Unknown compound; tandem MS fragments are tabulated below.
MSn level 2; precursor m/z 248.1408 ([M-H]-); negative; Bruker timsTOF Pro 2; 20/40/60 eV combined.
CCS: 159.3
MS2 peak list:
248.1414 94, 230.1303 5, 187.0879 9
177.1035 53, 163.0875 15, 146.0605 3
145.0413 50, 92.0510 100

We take [M-H]-, so the intact neutral weighs 248.1408 + 1.0073 = 249.1481 Da.
Mass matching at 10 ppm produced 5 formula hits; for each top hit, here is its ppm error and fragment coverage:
C13H19N3O2 +1.4 ppm, 100%
C8H20ClN7 +4.8 ppm, 54%
C11H24NO3P -5.2 ppm, 50%
C12H24ClNO2 -5.9 ppm, 27%
Since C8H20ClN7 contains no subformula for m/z 230.1303, and C13H19N3O2 yields C13H16N3O-, the latter is preferred.
Final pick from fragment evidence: C13H19N3O2, at +1.4 ppm, RDBE 6.
Subformula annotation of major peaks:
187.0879 C11H11N2O-, loss of C2H7NO
177.1035 C10H13N2O-, loss of C3H5NO
163.0875 C9H11N2O-, loss of C4H7NO
145.0413 C8H5N2O-, loss of C5H13NO
92.0510 C6H6N-, loss of C7H12N2O2
Likely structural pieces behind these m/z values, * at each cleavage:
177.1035 *Nc1ccccc1C(=O)NCCC
163.0875 *c1ccccc1NC(=O)C(C)N
92.0510 *Nc1ccccc1*
The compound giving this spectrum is 2-(2-aminopropanamido)-N-propylbenzamide, C13H19N3O2, SMILES CCCNC(=O)c1ccccc1NC(=O)C(C)N.
